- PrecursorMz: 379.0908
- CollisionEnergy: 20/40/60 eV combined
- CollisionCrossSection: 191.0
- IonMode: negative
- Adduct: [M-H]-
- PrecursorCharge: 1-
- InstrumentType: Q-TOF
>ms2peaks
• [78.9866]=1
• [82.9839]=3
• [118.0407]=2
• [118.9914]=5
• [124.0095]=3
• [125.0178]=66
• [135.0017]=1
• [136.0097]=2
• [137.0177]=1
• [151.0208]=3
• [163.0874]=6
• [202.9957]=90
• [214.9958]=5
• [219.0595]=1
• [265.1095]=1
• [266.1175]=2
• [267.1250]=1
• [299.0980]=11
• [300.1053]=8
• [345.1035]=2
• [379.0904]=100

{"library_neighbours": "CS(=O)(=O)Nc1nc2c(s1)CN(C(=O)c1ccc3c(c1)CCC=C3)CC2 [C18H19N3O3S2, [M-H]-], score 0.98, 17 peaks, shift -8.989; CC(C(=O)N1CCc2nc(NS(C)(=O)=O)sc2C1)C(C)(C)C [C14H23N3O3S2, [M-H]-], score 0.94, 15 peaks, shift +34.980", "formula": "C16H20N4O3S2", "rdbe": "9", "groups": "amide, aniline nitrogen, sulfonamide, benzene ring, thiazole", "smiles": "CN(C)c1cccc(C(=O)N2CCc3nc(NS(C)(=O)=O)sc3C2)c1", "name": "N-{5-[3-(dimethylamino)benzoyl]-4H,5H,6H,7H-[1,3]thiazolo[5,4-c]pyridin-2-yl}methanesulfonamide"}
